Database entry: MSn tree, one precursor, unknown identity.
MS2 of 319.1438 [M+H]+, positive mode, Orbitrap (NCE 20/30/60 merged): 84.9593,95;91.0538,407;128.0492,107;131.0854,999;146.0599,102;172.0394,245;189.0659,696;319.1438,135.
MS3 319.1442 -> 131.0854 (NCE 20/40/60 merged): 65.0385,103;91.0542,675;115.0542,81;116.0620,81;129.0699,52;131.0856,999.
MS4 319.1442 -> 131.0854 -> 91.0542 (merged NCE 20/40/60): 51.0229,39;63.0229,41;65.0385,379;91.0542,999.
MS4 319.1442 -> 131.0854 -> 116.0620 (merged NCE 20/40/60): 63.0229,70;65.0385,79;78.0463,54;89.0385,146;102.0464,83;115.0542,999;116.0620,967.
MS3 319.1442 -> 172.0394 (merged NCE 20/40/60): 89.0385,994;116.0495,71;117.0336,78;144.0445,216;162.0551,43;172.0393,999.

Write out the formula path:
C20H19N2O2+ -(C10H8N2O2)-> C10H11+ -(C3H4)-> C7H7+
C20H19N2O2+ -(C10H8N2O2)-> C10H11+ -(CH3)-> C9H8+
C20H19N2O2+ -(C10H13N)-> C10H6NO2+
1. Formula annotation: C20H18N2O2
2. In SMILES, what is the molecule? CC1Cc2ccccc2C1NC(=O)c1c[nH]c(=O)c2ccccc12
